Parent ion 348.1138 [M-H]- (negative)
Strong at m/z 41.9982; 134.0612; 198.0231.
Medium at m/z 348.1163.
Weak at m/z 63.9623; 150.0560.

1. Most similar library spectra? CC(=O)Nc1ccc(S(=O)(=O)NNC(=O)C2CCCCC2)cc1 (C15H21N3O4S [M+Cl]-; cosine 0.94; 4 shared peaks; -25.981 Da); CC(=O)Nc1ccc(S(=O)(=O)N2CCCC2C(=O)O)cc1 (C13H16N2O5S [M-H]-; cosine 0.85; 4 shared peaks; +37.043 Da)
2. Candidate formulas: C15H19N5O3S (+0.6 ppm), C10H23NO12 (-2.7 ppm), C13H26Cl2FNO4 (-3.5 ppm), C12H17F6N3O2 (-4.1 ppm); 41 CHNOPSFCl formulas within 5 ppm
3. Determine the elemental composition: C15H19N5O3S
4. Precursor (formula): C15H18N5O3S-
5. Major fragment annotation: 198.0231 C8H8NO3S-, 134.0612 C8H8NO-, 41.9982 CNO-
6. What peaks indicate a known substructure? 41.9982 = cyanate
7. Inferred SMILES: Cc1ccc(S(=O)(=O)N2CCCC2c2nncn2C)cc1C(N)=O
8. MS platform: Orbitrap ID-X, MSn scans merged into one pseudo-MS2
9. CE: NCE 20/30/40/60 merged
